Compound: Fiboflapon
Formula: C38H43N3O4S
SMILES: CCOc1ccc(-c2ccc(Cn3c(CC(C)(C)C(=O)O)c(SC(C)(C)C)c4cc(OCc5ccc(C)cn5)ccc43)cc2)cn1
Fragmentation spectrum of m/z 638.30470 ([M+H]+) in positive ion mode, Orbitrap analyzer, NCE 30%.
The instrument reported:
x=107.07269 y=31
x=138.03702 y=51
x=212.10693 y=999
x=213.11476 y=23
x=283.09012 y=25
x=370.13434 y=40
x=389.13190 y=29
x=399.20688 y=21
x=476.17618 y=36
x=582.24152 y=62
